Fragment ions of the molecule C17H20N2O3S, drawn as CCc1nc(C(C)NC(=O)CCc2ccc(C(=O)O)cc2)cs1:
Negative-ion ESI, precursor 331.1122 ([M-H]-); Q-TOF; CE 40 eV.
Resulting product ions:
82.996 0.135; 112.023 0.226; 121.077 0.443; 131.050 0.224; 138.038 0.983; 139.034 0.117; 140.042 0.086; 141.026 0.360; 148.077 1.000; 155.065 0.123; 165.038 0.148; 198.092 0.139; 210.130 0.085; 215.119 0.102; 253.135 0.168; 272.098 0.159
CCS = 177.2
